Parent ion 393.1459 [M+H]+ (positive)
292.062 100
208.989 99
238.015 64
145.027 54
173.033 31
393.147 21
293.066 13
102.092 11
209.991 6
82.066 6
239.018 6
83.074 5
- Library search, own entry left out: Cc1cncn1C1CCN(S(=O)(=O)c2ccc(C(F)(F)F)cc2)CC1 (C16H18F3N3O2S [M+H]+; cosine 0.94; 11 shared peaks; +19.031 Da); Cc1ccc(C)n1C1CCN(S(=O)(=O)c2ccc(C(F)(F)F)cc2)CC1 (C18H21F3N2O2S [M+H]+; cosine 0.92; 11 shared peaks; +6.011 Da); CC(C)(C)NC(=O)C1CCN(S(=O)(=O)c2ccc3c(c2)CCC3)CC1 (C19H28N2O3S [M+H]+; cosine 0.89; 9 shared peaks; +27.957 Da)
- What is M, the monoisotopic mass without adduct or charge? 392.1381
- Formula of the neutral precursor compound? C17H23F3N2O3S
- Structure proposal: CC1CN(C2CCN(S(=O)(=O)c3cccc(C(F)(F)F)c3)CC2)CCO1
- MS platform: Bruker timsTOF Pro 2
- Collision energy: 40 eV
- Collision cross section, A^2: 184.8
